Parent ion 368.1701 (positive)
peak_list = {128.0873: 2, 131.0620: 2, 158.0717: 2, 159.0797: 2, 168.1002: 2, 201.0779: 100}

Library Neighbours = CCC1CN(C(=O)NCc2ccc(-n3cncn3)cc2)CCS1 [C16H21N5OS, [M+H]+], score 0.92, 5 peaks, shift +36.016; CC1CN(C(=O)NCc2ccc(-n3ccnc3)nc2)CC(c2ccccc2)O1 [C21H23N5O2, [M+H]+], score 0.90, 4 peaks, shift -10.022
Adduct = [M+H]+
Formula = C17H20F3N5O
Fragments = 201.0779 C10H9N4O+
Smiles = CC1(C)C(C(F)(F)F)CCN1C(=O)NCc1cccc(-n2cncn2)c1
Name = 2,2-dimethyl-N-{[3-(1H-1,2,4-triazol-1-yl)phenyl]methyl}-3-(trifluoromethyl)pyrrolidine-1-carboxamide
Instrument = Bruker timsTOF Pro 2
Collision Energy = 40 eV
Ccs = 188.6
